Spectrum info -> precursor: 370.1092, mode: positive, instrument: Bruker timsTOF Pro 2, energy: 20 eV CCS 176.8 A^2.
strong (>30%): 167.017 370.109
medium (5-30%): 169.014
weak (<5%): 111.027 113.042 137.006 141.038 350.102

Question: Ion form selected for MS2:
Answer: [M+H]+
Question: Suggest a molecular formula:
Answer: C18H18F3NO2S
Question: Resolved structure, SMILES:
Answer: O=C(NC(CCc1ccccc1)C(F)(F)F)c1cc2c(s1)CCOC2
